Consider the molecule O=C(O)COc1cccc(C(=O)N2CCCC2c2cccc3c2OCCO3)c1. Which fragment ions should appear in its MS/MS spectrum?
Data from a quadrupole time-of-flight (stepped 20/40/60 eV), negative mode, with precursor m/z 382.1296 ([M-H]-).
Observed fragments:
strong (>30%): 324.1237 382.1295
medium (5-30%): 136.0400 149.0605 187.0767 298.1077
CCS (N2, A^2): 197.8
